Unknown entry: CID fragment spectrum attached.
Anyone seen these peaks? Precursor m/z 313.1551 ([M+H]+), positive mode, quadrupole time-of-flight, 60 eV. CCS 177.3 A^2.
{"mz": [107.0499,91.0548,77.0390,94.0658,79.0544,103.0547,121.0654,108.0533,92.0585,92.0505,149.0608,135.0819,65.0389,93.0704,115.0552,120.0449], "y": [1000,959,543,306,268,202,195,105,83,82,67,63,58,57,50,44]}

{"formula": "C18H20N2O3", "smiles": "CCOc1ccccc1CCC(=O)Nc1cccc(C(N)=O)c1"}
